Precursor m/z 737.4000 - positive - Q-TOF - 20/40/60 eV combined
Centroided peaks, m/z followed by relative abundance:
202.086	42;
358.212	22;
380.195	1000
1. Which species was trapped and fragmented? [2M+Na]+
2. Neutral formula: C20H27N3O3
3. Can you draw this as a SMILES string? CC(=O)NCC1CCN(C(=O)c2ccccc2N(C)C(=O)C2CC2)CC1
